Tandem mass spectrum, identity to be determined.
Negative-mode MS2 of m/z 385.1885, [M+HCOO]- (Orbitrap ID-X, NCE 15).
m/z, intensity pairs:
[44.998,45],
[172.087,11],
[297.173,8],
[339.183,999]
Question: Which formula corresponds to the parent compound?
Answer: C19H24N4O2
Question: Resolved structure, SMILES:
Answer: CC(=O)NC1(C(=O)Nc2cc(C)n(-c3ccccc3)n2)CCCCC1
Question: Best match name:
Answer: 1-acetamido-N-(5-methyl-1-phenyl-1H-pyrazol-3-yl)cyclohexane-1-carboxamide
